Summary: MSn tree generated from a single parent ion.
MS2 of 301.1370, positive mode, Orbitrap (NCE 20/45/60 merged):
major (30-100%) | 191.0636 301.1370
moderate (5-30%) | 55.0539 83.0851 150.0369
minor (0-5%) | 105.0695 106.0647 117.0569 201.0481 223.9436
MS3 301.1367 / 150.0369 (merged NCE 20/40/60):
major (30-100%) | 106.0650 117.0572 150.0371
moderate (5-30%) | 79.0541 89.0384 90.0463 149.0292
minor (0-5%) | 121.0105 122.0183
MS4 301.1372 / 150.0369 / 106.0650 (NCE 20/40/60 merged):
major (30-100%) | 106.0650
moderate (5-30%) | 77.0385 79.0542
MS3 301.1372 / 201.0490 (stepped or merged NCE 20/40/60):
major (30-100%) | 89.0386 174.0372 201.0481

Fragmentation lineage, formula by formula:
C17H21N2OS+, minus C6H12O gives C11H9N2S+
Adduct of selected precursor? [M+H]+
Suggest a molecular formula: C17H20N2OS
Give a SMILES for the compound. Cc1nc(-c2cccc(NC(=O)C3CCCCC3)c2)cs1
Which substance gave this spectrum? N-[3-(2-methyl-1,3-thiazol-4-yl)phenyl]cyclohexanecarboxamide
